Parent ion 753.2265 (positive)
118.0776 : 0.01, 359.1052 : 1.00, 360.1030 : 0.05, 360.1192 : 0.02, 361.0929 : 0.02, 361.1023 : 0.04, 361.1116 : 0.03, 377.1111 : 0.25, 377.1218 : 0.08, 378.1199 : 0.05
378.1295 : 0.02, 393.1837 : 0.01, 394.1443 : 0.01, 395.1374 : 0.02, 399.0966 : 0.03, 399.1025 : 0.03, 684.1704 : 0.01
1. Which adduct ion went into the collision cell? [2M+H]+
2. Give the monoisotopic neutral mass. 376.1093
3. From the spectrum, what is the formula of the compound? C18H20N2O5S
4. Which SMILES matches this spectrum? CNS(=O)(=O)c1ccc(CCC(=O)NCc2ccc(C(=O)O)cc2)cc1
5. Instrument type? Bruker timsTOF Pro 2
6. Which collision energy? 20 eV
7. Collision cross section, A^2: 253.6
